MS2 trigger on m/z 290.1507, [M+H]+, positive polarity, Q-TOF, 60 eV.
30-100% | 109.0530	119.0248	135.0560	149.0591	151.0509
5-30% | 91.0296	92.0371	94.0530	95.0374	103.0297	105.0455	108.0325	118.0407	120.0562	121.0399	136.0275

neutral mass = 289.1426
fragments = 151.0509 C7H7N2O2+, 135.0560 C7H7N2O+, 119.0248 C6H3N2O+
formula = C15H19N3O3
groups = alcohol; methoxy; pyridine
smiles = COc1cc(-c2noc(CC3(O)CCCCC3)n2)ccn1
